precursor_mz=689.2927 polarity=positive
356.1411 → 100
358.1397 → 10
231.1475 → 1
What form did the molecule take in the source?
[2M+Na]+
Monoisotopic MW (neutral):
333.1511
Which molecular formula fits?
C17H23N3O2S
Identify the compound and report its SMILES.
CC(C)C1CCCCN1C(=O)CCc1nnc(-c2ccsc2)o1
Library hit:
1-[2-(propan-2-yl)piperidin-1-yl]-3-[5-(thiophen-3-yl)-1,3,4-oxadiazol-2-yl]propan-1-one
Instrument:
Bruker timsTOF Pro 2
Energy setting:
60 eV
Collision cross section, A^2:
260.9
